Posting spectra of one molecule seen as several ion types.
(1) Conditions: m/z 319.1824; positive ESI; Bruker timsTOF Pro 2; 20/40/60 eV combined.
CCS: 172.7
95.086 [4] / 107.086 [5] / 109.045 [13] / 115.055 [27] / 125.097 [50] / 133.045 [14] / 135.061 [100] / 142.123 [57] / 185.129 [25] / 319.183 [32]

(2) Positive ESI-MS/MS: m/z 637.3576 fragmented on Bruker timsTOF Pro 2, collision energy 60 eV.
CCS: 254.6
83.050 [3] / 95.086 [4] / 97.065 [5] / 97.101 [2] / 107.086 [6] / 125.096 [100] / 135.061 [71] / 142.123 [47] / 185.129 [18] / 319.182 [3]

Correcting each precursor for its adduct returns 318.1751 from 319.1824 as [M+H]+, 318.1752 from 637.3576 as [2M+H]+.
{"formula": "C18H23FN2O2", "fragments": "from the [2M+H]+ precursor, 185.129 C9H17N2O2+, 142.123 C8H16NO+, 125.096 C8H13O+, 107.086 C8H11+, 97.065 C6H9O+", "smiles": "CC1(C)C(NC(=O)NC2CCc3ccc(F)cc32)C2CCOC21"}
